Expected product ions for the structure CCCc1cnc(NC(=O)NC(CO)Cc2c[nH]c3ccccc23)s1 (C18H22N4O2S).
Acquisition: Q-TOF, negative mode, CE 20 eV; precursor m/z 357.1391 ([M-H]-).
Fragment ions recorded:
Major [>30%]: [141.0491 [C6H9N2S-] 189.1037 [C11H13N2O-] 215.0827 [C12H11N2O2-]]
Moderate [5-30%]: [357.1394 [C18H21N4O2S-]]
Ion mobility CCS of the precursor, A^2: 193.4
